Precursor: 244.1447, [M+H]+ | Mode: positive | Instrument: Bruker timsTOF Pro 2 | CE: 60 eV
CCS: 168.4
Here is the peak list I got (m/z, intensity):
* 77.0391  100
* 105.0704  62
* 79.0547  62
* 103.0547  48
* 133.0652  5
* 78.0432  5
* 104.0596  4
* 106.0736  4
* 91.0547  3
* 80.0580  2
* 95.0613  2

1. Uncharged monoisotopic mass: 243.1372
2. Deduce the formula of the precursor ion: C14H18N3O+
3. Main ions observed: 133.0652 C9H9O+, 105.0704 C8H9+, 103.0547 C8H7+, 77.0391 C6H5+
4. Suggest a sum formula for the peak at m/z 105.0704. C8H9+
5. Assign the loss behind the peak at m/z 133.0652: C5H9N3
6. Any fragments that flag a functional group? 77.0391 = phenyl
7. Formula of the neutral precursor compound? C14H17N3O
8. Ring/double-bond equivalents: 8
9. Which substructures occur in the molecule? amide, benzene ring, pyrazole
10. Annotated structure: Cc1ccc(C(=O)Nc2c(C)n[nH]c2C)cc1C
11. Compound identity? N-(3,5-dimethyl-1H-pyrazol-4-yl)-3,4-dimethylbenzamide
